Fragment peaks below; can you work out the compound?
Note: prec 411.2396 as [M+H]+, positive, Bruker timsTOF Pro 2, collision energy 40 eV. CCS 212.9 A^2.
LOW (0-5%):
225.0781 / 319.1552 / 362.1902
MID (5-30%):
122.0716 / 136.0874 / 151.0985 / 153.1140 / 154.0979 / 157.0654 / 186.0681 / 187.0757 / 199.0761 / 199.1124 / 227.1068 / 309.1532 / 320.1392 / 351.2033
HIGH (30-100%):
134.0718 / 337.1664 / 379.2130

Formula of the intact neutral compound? C23H30N4O3
SMILES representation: COCc1nc2n(n1)CC(NC(=O)C1CC13CCOc1ccc(C(C)C)cc13)CC2
